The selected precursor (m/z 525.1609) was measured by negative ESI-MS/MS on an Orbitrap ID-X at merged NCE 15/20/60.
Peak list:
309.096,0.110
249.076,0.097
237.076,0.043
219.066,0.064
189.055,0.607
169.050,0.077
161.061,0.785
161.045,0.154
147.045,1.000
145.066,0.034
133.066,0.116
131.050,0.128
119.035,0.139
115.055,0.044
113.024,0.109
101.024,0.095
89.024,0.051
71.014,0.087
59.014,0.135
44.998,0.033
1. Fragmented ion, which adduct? [M+HCOO]-
2. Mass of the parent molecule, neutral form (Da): 480.1632
3. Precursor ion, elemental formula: C24H29O13-
4. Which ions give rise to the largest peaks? 189.055 C11H9O3-, 161.061 C10H9O2-, 147.045 C9H7O2-
5. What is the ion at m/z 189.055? C11H9O3-
6. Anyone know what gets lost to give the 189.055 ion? C13H20O10
7. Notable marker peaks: 113.024 = hexuronic-acid or hexose ring fragment; 59.014 = acetate or sugar cross-ring ion
8. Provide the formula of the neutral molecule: C23H28O11
9. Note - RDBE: 10
10. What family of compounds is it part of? Fatty acyl glycosides
11. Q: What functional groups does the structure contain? ester; alcohol; methoxy; glycoside; benzene ring
12. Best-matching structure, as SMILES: COC(=O)C1=CC(O)C(O)C(OC2OC(COC(=O)C=Cc3ccccc3)C(O)C(O)C2O)C1
